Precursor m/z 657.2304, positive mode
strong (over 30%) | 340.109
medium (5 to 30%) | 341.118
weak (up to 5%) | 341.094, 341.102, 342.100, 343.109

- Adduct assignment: [2M+Na]+
- Composition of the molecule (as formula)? C16H19N3O2S
- Instrument: Bruker timsTOF Pro 2
- Which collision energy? 20 eV
- Collision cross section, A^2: 242.8
